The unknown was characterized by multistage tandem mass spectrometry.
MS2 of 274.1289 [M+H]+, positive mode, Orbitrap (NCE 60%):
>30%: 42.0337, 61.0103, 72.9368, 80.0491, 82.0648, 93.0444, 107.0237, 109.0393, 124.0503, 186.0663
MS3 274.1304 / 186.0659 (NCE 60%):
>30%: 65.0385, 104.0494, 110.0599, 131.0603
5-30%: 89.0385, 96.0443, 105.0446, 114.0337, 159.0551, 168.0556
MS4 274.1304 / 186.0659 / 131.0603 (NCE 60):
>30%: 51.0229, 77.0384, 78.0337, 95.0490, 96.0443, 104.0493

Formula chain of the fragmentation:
C13H16N5O2+, minus C3H8N2O gives C10H8N3O+, minus C2HNO gives C8H7N2+
{"formula": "C13H15N5O2", "smiles": "Cc1noc2ncnc(N3CCC4(CNC(=O)C4)C3)c12"}
